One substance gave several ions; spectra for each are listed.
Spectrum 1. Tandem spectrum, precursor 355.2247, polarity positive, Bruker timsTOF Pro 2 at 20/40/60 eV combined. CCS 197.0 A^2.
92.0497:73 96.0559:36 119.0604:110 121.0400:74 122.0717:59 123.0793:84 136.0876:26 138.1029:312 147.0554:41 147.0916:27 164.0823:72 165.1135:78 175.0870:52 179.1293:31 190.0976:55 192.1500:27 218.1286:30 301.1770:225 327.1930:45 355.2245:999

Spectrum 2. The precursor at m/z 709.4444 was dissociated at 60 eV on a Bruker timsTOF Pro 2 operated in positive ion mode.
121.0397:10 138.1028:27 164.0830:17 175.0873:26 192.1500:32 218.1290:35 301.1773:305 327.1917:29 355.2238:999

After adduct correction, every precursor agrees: 354.2174 from 355.2247 as [M+H]+, 354.2186 from 709.4444 as [2M+H]+.
What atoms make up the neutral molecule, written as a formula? C19H26N6O. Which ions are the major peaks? from the [2M+H]+ precursor, 355.2238 C19H27N6O+, 301.1773 C15H21N6O+, 218.1290 C12H16N3O+, 192.1500 C11H18N3+. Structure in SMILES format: C1CCC1Nc1cc(C(=O)N2CCn3c(C(C)C)nnc3C2C)ccn1.
